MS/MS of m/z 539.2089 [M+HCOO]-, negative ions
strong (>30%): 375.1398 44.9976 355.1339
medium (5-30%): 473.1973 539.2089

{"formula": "C26H32F2O7", "fragments": "473.1973 C26H30FO7-, 44.9976 CHO2-", "rdbe": "10", "smiles": "CC(=O)OCC(=O)C12OC(C)(C)OC1CC1C3CC(F)C4=CC(=O)C=CC4(C)C3(F)C(O)CC12C", "name": "fluocinonide", "instrument": "Orbitrap ID-X", "collision_energy": "20% (normalized)"}
